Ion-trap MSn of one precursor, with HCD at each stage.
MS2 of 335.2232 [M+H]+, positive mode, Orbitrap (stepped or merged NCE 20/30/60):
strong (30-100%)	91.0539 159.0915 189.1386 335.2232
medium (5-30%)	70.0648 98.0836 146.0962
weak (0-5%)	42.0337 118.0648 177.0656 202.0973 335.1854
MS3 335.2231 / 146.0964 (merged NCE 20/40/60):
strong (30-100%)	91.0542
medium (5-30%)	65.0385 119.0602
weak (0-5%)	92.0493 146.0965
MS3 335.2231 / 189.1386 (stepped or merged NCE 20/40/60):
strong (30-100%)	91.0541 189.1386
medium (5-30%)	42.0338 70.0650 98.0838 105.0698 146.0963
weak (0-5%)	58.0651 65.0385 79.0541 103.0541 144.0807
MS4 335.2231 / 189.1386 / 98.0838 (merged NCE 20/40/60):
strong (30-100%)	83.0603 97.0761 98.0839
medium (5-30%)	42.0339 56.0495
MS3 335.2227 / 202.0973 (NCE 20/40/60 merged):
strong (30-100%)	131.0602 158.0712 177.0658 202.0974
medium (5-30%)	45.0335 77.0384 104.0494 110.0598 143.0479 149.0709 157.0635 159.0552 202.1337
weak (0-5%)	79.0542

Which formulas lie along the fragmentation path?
C21H27N4+, minus C11H15N3 gives C10H12N+
C21H27N4+, minus C9H10N2 gives C12H17N2+, minus C7H7 gives C5H10N2+
So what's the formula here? C21H26N4. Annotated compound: 2-[(4-benzylpiperazin-1-yl)methyl]-1-ethylbenzimidazole. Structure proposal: c1cccc(CN2CCN(Cc3nc4ccccc4n3CC)CC2)c1.
